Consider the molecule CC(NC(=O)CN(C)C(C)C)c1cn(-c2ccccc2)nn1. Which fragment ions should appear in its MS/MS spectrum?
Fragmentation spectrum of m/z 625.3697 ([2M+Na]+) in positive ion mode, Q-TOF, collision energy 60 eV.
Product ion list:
30-100%:
324.179 [C16H23N5NaO+]
5-30%:
144.083
0-5%:
146.087
Collision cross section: 261.4
